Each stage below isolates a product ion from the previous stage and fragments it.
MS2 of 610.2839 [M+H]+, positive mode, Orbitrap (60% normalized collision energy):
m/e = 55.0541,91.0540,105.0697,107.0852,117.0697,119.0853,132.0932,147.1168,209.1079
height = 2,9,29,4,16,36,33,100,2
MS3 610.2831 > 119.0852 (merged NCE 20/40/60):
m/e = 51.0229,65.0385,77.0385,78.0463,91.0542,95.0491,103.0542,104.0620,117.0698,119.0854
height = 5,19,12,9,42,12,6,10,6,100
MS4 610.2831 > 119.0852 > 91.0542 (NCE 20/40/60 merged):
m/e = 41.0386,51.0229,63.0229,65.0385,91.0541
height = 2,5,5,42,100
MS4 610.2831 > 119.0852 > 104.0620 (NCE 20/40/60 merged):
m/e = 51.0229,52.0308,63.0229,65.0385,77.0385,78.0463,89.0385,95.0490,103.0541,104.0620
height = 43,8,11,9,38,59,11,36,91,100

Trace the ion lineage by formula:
C35H40N5O3S+ -(C26H29N5O3S)-> C9H11+ -(C2H4)-> C7H7+
C35H40N5O3S+ -(C26H29N5O3S)-> C9H11+ -(CH3)-> C8H8+
FORMULA: C35H39N5O3S
SMILES: S(=O)(=O)(Nc1ccc(-c2ccc(CCCc3nn(Cc4ccc(C(C)(C)C)cc4)c(=O)n3CC)cc2)nc1)c1ccccc1
